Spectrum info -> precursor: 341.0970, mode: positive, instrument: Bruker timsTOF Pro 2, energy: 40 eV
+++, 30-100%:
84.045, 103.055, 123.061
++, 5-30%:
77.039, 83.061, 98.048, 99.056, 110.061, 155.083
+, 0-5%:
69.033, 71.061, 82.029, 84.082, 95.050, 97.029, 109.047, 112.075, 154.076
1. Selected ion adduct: [M+H]+
2. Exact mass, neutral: 340.0893
3. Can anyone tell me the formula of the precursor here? C15H18FN2O4S+
4. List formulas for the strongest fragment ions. 123.061 C8H8F+; 103.055 C8H7+; 99.056 C4H7N2O+; 98.048 C4H6N2O+; 84.045 C4H6NO+; 83.061 C4H7N2+; 82.029 C4H4NO+
5. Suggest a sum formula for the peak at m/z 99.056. C4H7N2O+
6. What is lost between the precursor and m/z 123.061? C7H10N2O4S
7. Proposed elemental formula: C15H17FN2O4S
8. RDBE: 8
9. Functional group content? amide; benzene ring; aryl fluoride
10. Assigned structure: Cc1cc(NC(=O)C(C)S(=O)(=O)C(C)c2ccc(F)cc2)on1
